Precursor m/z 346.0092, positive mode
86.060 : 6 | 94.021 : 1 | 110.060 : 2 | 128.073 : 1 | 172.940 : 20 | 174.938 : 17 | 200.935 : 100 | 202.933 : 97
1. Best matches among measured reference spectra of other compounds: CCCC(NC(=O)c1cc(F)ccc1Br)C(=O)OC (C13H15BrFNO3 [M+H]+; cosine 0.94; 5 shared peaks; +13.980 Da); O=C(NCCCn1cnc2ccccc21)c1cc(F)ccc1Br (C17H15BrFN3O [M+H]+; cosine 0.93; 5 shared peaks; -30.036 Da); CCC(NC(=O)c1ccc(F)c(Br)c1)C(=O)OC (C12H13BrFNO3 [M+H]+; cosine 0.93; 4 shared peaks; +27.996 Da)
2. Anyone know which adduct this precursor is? [M+H]+
3. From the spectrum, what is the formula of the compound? C13H13BrFNO4
4. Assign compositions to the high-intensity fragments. 200.935 C7H3BrFO+; 172.940 C6H3BrF+; 86.060 C4H8NO+
5. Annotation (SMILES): c1c(C(=O)N2CCOC(CC(=O)O)C2)ccc(Br)c1F
6. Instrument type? Bruker timsTOF Pro 2
7. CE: 40 eV
8. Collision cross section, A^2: 165.3
